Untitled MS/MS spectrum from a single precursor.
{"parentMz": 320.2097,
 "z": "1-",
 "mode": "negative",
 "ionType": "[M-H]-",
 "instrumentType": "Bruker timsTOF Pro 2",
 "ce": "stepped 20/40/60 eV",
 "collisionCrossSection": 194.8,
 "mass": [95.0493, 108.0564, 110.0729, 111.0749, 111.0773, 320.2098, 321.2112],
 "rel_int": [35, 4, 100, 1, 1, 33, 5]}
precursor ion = C16H26N5O2-
fragments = 110.0729 C5H8N3-, 108.0564 C5H6N3-, 95.0493 C6H7O-
formula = C16H27N5O2
groups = tertiary amine, urea, piperidine, pyrazole
smiles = Cc1cc(NC(=O)NC2CCN(CC3CCOC3)CC2)n(C)n1
